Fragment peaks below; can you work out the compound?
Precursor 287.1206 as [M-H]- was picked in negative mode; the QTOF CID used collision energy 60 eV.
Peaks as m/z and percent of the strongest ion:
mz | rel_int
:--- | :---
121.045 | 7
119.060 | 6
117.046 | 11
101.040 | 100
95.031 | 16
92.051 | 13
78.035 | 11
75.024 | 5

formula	C16H17FN2O2
groups	carboxylic acid, tertiary amine, benzene ring, pyridine, aryl fluoride
smiles	Fc1ccc(CCN(C)Cc2ncccc2C(=O)O)cc1
